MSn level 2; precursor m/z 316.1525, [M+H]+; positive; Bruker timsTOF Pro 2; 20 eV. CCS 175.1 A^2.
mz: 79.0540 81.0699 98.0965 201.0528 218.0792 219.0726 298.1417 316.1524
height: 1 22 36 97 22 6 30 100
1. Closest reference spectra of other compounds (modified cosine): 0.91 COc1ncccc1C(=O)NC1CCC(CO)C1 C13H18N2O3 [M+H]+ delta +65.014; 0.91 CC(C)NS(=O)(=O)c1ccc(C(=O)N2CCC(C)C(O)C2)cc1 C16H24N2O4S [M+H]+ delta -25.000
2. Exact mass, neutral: 315.1446
3. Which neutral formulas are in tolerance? C9H20F3N7S (-0.2 ppm), C16H20F3NO2 (+1.9 ppm), C8H19F2N7O4 (-4.6 ppm), C10H23ClFN5O3 (-6.7 ppm); 38 CHNOPSFCl formulas within 10 ppm
4. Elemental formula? C16H20F3NO2
5. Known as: N-[2-(hydroxymethyl)cyclopentyl]-4-(3,3,3-trifluoropropyl)benzamide
6. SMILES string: O=C(NC1CCCC1CO)c1ccc(CCC(F)(F)F)cc1
